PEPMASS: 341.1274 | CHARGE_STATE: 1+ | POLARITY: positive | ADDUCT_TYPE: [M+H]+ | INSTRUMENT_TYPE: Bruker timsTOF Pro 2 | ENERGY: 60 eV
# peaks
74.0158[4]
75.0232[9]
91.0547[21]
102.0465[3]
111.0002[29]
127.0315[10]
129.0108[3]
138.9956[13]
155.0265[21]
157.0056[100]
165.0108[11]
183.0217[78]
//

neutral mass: 340.1190
precursor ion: C16H22ClN2O4+
fragments: 183.0217 C9H8ClO2+; 157.0056 C7H6ClO2+; 111.0002 C6H4Cl+
diagnostic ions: 91.0547 = benzyl/tropylium
formula: C16H21ClN2O4
rdbe: 7
groups: amide; methoxy; tertiary amine; benzene ring; pyrrolidine; aryl chloride
smiles: COCC1(C(N)=O)CCCN1Cc1cc2c(cc1Cl)OCCO2
